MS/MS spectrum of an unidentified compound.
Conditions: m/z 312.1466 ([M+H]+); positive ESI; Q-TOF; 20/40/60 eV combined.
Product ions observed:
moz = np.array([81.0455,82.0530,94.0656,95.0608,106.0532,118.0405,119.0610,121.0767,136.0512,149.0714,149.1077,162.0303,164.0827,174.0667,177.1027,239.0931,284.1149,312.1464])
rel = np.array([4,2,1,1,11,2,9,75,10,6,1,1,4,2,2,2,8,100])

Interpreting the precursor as [M+H]+ gives M = 312.1466 - 1.0073, i.e. 311.1393 Da.
10 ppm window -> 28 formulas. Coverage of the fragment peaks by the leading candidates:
C13H18FN5O3 -0.1 ppm, 93%
C14H22N3O3P -1.8 ppm, 91%
C16H17N5O2 +3.5 ppm, 91%
C13H21N5O2S -7.3 ppm, 91%
Fragment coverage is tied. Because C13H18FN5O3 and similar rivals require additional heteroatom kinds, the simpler C16H17N5O2 is chosen (+3.5 ppm; RDBE 11).
Working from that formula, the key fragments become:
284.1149 C14H14N5O2+, loss of ethylene (C2H4)
136.0512 C6H6N3O+, loss of C10H12N2O
121.0767 C7H9N2+, loss of C9H9N3O2
119.0610 C7H7N2+, loss of C9H11N3O2
106.0532 C6H6N2+, loss of C10H12N3O2
Which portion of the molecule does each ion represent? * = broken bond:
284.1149 *Oc1ncccc1-c1noc(C2CCCc3nccn32)n1
121.0767 *C1CCCc2nccn21
119.0610 *C1CCCc2nccn21
106.0532 *CCCc1nccn1*
The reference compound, CCOc1ncccc1-c1noc(C2CCCc3nccn32)n1, has the formula C16H17N5O2.
